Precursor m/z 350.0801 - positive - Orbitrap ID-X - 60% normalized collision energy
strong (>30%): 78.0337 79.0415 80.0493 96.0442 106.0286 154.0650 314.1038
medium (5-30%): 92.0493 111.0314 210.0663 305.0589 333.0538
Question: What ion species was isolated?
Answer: [M+H]+
Question: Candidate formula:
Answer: C18H12ClN5O
Question: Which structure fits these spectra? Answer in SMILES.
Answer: O=C(Nc1cc2nn(-c3ccccc3)nc2cc1Cl)c1cccnc1
